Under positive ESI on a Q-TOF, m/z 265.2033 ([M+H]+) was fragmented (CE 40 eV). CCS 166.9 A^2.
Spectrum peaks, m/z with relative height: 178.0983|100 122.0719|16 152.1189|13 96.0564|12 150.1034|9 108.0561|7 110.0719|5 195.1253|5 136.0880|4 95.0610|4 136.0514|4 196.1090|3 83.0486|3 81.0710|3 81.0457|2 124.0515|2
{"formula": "C14H24N4O", "groups": "amide", "smiles": "CCC(CC)NC(=O)c1nnc2n1CCCCCC2"}
